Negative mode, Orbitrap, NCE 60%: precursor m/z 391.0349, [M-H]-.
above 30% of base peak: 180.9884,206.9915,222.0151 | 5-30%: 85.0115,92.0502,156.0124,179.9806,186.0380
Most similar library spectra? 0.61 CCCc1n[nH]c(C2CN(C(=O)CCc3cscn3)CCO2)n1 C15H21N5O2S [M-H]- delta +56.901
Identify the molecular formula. C18H17ClN2O2S2
Fragmentation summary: 222.0151 C11H9ClNS-, 186.0380 C11H8NS-, 156.0124 C6H6NO2S-
Structure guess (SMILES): Cc1nc(-c2ccc(Cl)cc2)sc1CCNS(=O)(=O)c1ccccc1
